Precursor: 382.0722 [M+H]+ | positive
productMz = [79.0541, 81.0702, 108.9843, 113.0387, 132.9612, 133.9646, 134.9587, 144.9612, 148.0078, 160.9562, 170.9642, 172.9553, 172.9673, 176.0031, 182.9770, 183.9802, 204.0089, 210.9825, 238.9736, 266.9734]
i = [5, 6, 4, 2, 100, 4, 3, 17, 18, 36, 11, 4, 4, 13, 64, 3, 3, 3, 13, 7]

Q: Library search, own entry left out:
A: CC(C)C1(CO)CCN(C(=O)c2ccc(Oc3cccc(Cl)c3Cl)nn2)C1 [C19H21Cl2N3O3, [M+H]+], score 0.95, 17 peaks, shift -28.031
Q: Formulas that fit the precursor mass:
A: C17H17Cl2N3O3 (+0.6 ppm), C14H16N5O4PS (-3.0 ppm), C17H12N5O4P (+5.9 ppm), C18H9F2N5O3 (-6.4 ppm), C12H15Cl2F2N7O (-8.9 ppm); 159 CHNOPSFCl formulas within 10 ppm
Q: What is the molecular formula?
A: C17H17Cl2N3O3
Q: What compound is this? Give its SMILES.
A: CC1(O)CCN(C(=O)c2ccc(Oc3cccc(Cl)c3Cl)nn2)CC1
Q: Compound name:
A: 1-[6-(2,3-dichlorophenoxy)pyridazine-3-carbonyl]-4-methylpiperidin-4-ol
Q: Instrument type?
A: Bruker timsTOF Pro 2
Q: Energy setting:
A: 60 eV
Q: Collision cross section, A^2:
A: 187.4
